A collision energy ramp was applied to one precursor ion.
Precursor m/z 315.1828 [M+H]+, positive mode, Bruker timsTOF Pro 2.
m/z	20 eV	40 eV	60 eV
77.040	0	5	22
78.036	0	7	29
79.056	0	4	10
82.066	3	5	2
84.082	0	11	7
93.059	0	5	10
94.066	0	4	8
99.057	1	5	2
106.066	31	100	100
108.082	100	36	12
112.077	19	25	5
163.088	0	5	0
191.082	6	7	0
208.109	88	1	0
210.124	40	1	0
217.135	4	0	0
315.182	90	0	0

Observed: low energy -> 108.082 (C7H10N+) base peak; high energy -> 106.066 (C7H8N+) base peak.
Formula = C17H22N4O2
Smiles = Cc1cc(NC(=O)C2CCN(C(C)c3cccnc3)CC2)no1
